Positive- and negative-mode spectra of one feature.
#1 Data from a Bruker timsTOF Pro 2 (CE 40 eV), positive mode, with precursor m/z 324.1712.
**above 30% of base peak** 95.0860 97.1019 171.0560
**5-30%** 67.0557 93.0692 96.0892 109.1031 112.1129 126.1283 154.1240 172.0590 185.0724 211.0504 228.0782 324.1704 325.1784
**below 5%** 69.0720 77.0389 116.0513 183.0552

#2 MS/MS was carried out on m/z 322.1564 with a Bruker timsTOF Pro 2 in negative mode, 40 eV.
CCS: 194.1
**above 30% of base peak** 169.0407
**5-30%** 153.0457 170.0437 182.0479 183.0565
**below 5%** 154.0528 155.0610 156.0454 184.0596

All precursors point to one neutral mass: 323.1639 from 324.1712 as [M+H]+; 323.1637 from 322.1564 as [M-H]-.
Q: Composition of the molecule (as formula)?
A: C19H21N3O2
Q: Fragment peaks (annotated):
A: from the [M+H]+ precursor, 228.0782 C12H10N3O2+, 171.0560 C10H7N2O+, 126.1283 C8H16N+, 97.1019 C7H13+, 95.0860 C7H11+
Q: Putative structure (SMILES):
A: CC1CCC(NC(=O)Cn2cc(C#N)c(=O)c3ccccc32)CC1
Q: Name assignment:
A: 2-(3-cyano-4-oxo-1,4-dihydroquinolin-1-yl)-N-(4-methylcyclohexyl)acetamide
